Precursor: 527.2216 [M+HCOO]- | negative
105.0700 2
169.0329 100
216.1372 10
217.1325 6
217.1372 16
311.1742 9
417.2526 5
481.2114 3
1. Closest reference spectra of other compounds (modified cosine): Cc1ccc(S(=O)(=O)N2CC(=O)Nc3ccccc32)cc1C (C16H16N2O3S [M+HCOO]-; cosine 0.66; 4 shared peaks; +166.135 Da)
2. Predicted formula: C27H34N2O4S
3. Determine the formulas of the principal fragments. 311.1742 C19H23N2O2-; 217.1325 C13H17N2O-; 169.0329 C8H9O2S-
4. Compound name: N-benzyl-1-[1-(2,5-dimethylbenzenesulfonyl)cyclopentanecarbonyl]piperidine-4-carboxamide
5. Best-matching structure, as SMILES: Cc1ccc(C)c(S(=O)(=O)C2(C(=O)N3CCC(C(=O)NCc4ccccc4)CC3)CCCC2)c1
6. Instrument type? Bruker timsTOF Pro 2
7. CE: 40 eV
8. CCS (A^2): 224.1
